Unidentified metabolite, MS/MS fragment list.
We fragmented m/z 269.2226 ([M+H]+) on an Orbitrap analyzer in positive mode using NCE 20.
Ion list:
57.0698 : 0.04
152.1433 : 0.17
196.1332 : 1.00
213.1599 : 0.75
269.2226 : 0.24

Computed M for [M+H]+: 269.2226 - 1.0073 = 268.2153
A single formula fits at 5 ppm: C15H28N2O2 (+0.9 ppm; RDBE 3).
Breaking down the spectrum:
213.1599 C11H21N2O2+, loss of butene (C4H8)
196.1332 C11H18NO2+, loss of C4H11N
152.1433 C10H18N+, loss of C5H11NO2
57.0698 C4H9+, loss of C11H20N2O2; butyl cation
The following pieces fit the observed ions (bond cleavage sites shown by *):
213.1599 *OC(=O)N1CCC2(CCC(N)CC2)CC1
57.0698 *C(C)(C)C
Everything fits CC(C)(C)OC(=O)N1CCC2(CCC(N)CC2)CC1, a C15H28N2O2 molecule.
